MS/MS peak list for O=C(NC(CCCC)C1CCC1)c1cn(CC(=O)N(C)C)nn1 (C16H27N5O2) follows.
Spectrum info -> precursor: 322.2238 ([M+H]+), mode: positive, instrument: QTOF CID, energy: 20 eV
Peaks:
* 83.0865(4) <C6H11+>
* 86.0613(40) <C4H8NO+>
* 125.0720(9)
* 127.0875(10)
* 153.0665(100)
* 181.0730(6) <C7H9N4O2+>
* 198.0994(28) <C7H12N5O2+>
* 221.1653(3)
Ion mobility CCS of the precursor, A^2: 188.4
